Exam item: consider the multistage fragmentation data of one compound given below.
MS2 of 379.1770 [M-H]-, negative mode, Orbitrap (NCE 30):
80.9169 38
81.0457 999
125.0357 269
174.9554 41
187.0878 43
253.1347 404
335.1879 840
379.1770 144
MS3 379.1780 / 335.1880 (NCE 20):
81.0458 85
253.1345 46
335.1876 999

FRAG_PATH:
C21H23N4O3-, minus CO2 gives C20H23N4O-
Formula: C21H24N4O3
Smiles: Cc1cc(C)c2cc(C(=O)N3CCC(n4ncc(C(=O)O)c4C)CC3)[nH]c2c1
